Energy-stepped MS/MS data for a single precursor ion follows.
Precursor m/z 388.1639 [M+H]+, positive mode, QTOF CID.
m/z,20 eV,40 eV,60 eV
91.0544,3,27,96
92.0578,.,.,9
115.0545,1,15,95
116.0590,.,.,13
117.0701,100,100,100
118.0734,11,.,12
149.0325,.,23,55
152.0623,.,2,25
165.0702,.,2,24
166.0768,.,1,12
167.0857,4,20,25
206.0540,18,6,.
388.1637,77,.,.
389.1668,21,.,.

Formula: C21H20F3N3O
Smiles: O=C(Cn1ccc(C(F)(F)F)n1)NCCC(c1ccccc1)c1ccccc1
